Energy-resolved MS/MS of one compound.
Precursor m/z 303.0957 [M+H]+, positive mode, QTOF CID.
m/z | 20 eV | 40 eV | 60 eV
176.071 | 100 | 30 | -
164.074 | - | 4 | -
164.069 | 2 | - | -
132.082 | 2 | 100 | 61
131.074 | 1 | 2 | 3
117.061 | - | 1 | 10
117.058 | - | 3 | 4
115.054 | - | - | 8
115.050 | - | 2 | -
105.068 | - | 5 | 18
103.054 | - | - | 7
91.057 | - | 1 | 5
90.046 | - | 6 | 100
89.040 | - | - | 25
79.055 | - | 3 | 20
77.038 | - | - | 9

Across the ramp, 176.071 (C10H10NO2+) is the base peak at the low end and 90.046 (C7H6+) at the high end.
List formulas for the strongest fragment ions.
176.071 C10H10NO2+, 90.046 C7H6+
What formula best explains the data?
C13H13F3N2O3
SMILES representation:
O=C(CC(F)(F)F)NCc1ccc(N2CCOC2=O)cc1
